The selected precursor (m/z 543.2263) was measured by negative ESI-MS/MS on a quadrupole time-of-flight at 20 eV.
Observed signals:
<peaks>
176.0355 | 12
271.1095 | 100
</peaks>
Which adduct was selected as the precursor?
[2M-H]-
Assigned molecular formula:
C15H16N2O3
Annotated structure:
Cc1ccc(NC(=O)C2(C#N)CCCC2)cc1C(=O)O
